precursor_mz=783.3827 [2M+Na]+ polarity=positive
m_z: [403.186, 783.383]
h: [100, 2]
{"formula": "C20H24N6O2", "fragments": "403.186 C20H24N6NaO2+", "rdbe": "12", "instrument": "Bruker timsTOF Pro 2", "collision_energy": "20 eV", "ccs": "262.5"}
